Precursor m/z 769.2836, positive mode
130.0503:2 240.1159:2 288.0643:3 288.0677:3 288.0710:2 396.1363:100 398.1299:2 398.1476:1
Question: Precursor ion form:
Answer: [2M+Na]+
Question: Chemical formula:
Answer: C19H23N3O3S
Question: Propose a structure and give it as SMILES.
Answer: COc1cc(C)sc1C(=O)N1CCCC(C(=O)Nc2ccc(C)cn2)C1
Question: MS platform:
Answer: Bruker timsTOF Pro 2
Question: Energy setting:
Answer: 60 eV
Question: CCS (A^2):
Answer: 267.0
